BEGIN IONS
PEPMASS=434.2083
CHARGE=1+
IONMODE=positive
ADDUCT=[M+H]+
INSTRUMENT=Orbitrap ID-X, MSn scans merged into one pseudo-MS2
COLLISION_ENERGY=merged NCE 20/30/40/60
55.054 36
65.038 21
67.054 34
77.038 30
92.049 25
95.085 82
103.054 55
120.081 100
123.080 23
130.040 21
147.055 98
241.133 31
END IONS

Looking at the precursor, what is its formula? C25H28N3O4+. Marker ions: 120.081 = phenylalanine immonium; 77.038 = phenyl. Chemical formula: C25H27N3O4. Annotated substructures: carboxylic acid; amide; benzene ring; pyrimidine. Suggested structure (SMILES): O=C(NC(Cc1ccccc1)C(=O)O)C1CCC(Cn2cnc3ccccc3c2=O)CC1.
